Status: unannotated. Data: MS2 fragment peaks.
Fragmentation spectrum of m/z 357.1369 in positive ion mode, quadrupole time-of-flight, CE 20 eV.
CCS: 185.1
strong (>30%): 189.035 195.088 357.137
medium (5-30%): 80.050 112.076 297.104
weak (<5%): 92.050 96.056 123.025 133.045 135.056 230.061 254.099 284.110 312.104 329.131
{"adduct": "[M+H]+", "neutral_mass": "356.1285", "precursor_ion": "C18H18FN4O3+", "fragments": "189.035 C11H6FO2+, 112.076 C6H10NO+, 92.050 C6H6N+", "formula": "C18H17FN4O3", "rdbe": "12", "groups": "amide, methoxy, benzene ring, pyrrolidine, furan, aryl fluoride", "name": "4-[(3S,4S)-1-[5-(2-fluorophenyl)furan-2-carbonyl]-4-methoxypyrrolidin-3-yl]-1H-1,2,3-triazole", "smiles": "COC1CN(C(=O)c2ccc(-c3ccccc3F)o2)CC1c1c[nH]nn1"}
